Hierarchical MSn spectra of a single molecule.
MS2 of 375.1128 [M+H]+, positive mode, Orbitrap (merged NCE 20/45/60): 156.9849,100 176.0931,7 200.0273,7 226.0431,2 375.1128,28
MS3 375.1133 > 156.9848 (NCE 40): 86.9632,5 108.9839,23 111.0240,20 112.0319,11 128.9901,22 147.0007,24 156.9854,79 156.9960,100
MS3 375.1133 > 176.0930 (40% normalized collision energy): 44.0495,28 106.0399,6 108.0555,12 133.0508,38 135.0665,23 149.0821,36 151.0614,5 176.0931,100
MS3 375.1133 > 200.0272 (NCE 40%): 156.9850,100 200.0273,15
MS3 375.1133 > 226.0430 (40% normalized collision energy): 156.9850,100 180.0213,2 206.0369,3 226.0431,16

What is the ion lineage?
C17H17ClFN6O+ -(C10H14N6)-> C7H3ClFO+
C17H17ClFN6O+ -(C9H7ClFNO)-> C8H10N5+
C17H17ClFN6O+ -(C8H9N5)-> C9H8ClFNO+
C17H17ClFN6O+ -(C6H7N5)-> C11H10ClFNO+
Give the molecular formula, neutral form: C17H16ClFN6O. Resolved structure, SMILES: Cn1cnc2c(N3CCN(C(=O)c4ccc(Cl)cc4F)CC3)ncnc21.
